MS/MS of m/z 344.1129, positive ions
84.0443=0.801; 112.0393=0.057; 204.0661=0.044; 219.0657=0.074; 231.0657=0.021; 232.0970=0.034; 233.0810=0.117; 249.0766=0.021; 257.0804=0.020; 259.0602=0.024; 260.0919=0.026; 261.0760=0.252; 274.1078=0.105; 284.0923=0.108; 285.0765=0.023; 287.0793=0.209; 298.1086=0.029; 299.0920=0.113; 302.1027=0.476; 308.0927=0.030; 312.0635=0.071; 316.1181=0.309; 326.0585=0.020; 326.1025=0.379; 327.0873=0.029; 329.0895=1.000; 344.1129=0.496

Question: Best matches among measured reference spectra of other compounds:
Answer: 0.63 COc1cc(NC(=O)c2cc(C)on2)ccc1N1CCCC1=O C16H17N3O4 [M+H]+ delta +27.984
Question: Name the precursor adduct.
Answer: [M+H]+
Question: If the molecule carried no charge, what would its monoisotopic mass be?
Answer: 343.1056
Question: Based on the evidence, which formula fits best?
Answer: C18H17NO6
Question: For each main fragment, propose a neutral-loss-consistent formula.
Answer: 329.0895 C17H15NO6+, 326.1025 C18H16NO5+, 316.1181 C17H18NO5+, 302.1027 C16H16NO5+, 84.0443 C4H6NO+
Question: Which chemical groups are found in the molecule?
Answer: ketone; phenol; benzene ring
Question: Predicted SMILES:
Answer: CC(=O)c1c(O)c(C)c(O)c2c1OC1=CC(=O)C(=C(C)N)C(=O)C12C
Question: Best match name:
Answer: Usenamine A
Question: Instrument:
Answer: Orbitrap ID-X
Question: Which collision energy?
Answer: NCE 30
